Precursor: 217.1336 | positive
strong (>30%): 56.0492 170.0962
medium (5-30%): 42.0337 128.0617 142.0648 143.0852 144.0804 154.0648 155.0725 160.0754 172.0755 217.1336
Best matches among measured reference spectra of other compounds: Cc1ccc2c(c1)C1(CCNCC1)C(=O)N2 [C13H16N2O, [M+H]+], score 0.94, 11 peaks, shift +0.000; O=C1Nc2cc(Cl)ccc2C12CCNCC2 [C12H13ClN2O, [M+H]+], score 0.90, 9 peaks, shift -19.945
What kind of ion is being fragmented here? [M+H]+
Suggest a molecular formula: C13H16N2O
Unsaturation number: 7
What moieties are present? lactam, secondary amine, benzene ring, piperidine
Give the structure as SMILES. Cc1ccc2c(c1)NC(=O)C21CCNCC1
Instrument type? Orbitrap ID-X
Energy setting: NCE 60%
